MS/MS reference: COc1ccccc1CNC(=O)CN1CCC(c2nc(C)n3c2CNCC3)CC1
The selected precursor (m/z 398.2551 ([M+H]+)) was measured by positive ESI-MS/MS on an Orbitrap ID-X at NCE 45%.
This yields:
70.0649 999 C4H8N+
93.0697 29 C7H9+
94.0649 103 C6H8N+
96.0805 218 C6H10N+
121.0646 463 C8H9O+
149.1072 71 C9H13N2+
166.1337 45 C9H16N3+
190.1338 82 C11H16N3+
192.1493 127 C11H18N3+
204.1496 31 C12H18N3+
233.1761 605 C13H21N4+
398.2548 62 C22H32N5O2+
